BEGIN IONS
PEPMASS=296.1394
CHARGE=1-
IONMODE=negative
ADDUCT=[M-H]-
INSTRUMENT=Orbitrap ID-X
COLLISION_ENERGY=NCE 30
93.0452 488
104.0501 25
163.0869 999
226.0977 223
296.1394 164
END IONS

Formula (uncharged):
C17H19N3O2
What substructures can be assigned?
amide; benzene ring; pyridine
What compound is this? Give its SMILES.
CC(C)C(=O)Nc1cc(C(=O)NCc2ccccc2)ccn1
